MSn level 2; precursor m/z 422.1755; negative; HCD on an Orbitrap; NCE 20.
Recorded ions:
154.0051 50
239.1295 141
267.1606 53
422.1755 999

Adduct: [M-H]-
Neutral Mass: 423.1826
Formula: C23H26ClN5O
Precursor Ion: C23H25ClN5O-
Fragments: 267.1606 C16H19N4-; 239.1295 C14H15N4-
Class: Organoheterocyclic compounds > Piperidines
Smiles: N1c2cccnc2N=C(NC2CCCC2)C12CCN(C(=O)c1ccccc1Cl)CC2
Name: 1-(2-CHLOROBENZOYL)-N-CYCLOPENTYL-1'H-SPIRO[PIPERIDINE-4,2'-PYRIDO[2,3-B]PYRAZIN]-3'-AMINE
